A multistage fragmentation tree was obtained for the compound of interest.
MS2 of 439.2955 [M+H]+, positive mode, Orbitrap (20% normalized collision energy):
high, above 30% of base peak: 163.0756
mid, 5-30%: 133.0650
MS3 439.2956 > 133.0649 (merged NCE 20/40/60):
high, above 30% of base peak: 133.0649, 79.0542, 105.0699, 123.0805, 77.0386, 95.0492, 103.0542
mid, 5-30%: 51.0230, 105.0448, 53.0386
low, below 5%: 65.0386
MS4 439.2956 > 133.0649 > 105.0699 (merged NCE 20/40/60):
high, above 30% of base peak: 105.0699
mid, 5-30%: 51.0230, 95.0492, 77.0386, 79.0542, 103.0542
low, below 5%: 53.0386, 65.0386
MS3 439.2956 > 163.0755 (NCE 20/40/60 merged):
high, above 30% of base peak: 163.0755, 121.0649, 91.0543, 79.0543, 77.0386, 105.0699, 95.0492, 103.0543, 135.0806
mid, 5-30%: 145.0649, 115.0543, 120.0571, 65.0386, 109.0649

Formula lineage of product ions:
C27H39N2O3+ -(C18H30N2O2)-> C9H9O+ -(CO)-> C8H9+
C27H39N2O3+ -(C17H28N2O)-> C10H11O2+
Formula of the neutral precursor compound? C27H38N2O3
Putative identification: Veledimex
Which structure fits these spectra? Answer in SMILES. CCCC(N(NC(=O)c1cccc(OC)c1CC)C(=O)c1cc(C)cc(C)c1)C(C)(C)C
